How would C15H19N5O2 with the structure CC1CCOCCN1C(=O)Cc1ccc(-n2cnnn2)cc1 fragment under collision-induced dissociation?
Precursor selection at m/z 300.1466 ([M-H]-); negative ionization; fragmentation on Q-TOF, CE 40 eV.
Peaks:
102.035 / 6 (C7H4N-); 129.045 / 100; 130.031 / 11 (C8H4NO-); 131.063 / 3; 141.042 / 3; 142.043 / 3; 157.039 / 25; 157.077 / 3; 199.073 / 2
Collision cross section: 177.2
